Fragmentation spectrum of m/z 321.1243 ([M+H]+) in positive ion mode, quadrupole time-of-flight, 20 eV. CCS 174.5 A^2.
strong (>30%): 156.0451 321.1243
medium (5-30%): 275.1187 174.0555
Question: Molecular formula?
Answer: C19H16N2O3
Question: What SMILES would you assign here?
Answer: O=C(NC(Cc1ccccc1)C(=O)O)c1cccc2cccnc12
